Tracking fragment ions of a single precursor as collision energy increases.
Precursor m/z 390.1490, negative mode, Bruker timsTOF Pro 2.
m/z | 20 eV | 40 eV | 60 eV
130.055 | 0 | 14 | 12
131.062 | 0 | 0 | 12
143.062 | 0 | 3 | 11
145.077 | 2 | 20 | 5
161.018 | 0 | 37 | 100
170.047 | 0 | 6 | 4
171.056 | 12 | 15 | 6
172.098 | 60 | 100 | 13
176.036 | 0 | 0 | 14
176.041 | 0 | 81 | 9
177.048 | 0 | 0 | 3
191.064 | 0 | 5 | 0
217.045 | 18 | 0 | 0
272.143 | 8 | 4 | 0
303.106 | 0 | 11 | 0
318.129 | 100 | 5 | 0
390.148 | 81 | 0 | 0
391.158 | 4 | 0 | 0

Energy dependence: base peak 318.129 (C16H20N3O2S-) at low CE -> 161.018 (C8H5N2S-) at high CE.
Q: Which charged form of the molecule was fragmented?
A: [M-H]-
Q: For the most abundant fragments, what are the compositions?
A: 318.129 C16H20N3O2S-, 217.045 C11H9N2OS-, 172.098 C8H14NO3-, 171.056 C10H7N2O-, 161.018 C8H5N2S-, 145.077 C9H9N2-, 143.062 C9H7N2-, 131.062 C8H7N2-
Q: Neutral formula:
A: C19H25N3O4S
Q: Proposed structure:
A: CSCc1nc2ccccc2n1CC(=O)N(CCC(=O)O)C1CCOCC1
